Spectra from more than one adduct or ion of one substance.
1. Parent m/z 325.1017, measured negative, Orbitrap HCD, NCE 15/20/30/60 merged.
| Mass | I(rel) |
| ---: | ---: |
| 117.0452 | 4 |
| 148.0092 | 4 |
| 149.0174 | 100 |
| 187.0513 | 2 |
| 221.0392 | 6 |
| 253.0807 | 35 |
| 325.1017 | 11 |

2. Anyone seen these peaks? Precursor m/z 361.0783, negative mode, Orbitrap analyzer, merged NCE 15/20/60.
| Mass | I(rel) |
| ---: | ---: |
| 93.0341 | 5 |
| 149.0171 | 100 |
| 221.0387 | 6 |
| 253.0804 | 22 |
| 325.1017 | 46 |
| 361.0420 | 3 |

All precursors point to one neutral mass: 326.1090 from 325.1017 as [M-H]-, 326.1089 from 361.0783 as [M+Cl]-.
FORMULA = C18H18N2O2S
FRAGMENTS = from the [M+Cl]- precursor, 325.1017 C18H17N2O2S-, 253.0804 C15H13N2S-, 221.0387 C10H9N2O2S-
SMILES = O=C(O)CCn1c(SCCc2ccccc2)nc2ccccc21
